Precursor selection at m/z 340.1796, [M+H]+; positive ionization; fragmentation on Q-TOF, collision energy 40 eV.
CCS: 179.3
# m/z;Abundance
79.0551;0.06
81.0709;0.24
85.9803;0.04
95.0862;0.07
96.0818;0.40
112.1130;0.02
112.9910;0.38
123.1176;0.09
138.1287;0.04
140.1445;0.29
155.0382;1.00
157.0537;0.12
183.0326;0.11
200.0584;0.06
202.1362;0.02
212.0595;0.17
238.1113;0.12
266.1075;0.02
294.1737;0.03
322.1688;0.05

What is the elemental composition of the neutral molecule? C17H26ClN3O2
Enter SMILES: CC(C)CC1(CO)CCCN1C(=O)c1nc(C(C)C)ncc1Cl
